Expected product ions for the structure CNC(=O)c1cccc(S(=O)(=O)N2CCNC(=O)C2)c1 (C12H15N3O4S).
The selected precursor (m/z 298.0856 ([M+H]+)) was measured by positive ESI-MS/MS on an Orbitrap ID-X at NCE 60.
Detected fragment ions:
mz 105.0332 intensity 1000
mz 106.0648 intensity 416
mz 121.0281 intensity 251
mz 95.0488 intensity 238
mz 65.0383 intensity 204
mz 99.0550 intensity 191
mz 168.9953 intensity 114
mz 134.0598 intensity 106
mz 104.0254 intensity 104
mz 152.0705 intensity 98
mz 93.0332 intensity 98
mz 120.0203 intensity 91
